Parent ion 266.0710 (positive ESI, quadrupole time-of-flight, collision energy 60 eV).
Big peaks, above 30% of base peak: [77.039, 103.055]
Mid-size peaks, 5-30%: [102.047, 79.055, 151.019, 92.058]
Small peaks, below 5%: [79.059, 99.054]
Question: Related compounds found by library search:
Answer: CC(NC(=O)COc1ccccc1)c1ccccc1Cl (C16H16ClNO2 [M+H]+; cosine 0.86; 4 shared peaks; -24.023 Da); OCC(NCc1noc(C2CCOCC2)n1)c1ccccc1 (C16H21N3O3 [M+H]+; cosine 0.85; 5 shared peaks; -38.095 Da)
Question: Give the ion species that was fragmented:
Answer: [M+H-NH3]+
Question: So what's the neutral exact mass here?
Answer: 282.0899
Question: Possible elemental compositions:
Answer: C10H14N6O2S (+1.3 ppm), C12H20F2OS2 (-7.4 ppm), C12H14F4O3 (+8.4 ppm), C18H15FS (+8.6 ppm); 37 CHNOPSFCl formulas within 10 ppm
Question: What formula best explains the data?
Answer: C10H14N6O2S
Question: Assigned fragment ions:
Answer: 151.019 C8H7OS+, 103.055 C8H7+, 102.047 C8H6+, 79.055 C6H7+, 77.039 C6H5+
Question: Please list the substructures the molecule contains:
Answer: primary amine, sulfonamide, benzene ring
Question: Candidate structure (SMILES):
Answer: CC(N)c1ccc(S(=O)(=O)Nc2nnn(C)n2)cc1
